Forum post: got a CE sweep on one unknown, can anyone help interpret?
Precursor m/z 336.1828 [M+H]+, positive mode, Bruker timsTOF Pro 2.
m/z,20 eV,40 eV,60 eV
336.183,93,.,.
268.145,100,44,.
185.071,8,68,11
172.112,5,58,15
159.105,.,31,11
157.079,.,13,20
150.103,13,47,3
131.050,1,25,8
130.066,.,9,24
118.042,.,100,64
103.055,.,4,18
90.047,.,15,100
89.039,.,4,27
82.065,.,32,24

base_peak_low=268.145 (C16H18N3O+); base_peak_high=90.047 (C7H6+)
Fragment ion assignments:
268.145 C16H18N3O+; 185.071 C11H9N2O+; 172.112 C12H14N+; 159.105 C11H13N+; 150.103 C8H12N3+; 131.050 C9H7O+; 130.066 C9H8N+; 118.042 C6H4N3+
What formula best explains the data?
C19H21N5O
Molecular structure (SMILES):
O=C(c1ccc(Cn2ccnc2)cc1)N1CCCC1Cn1cccn1
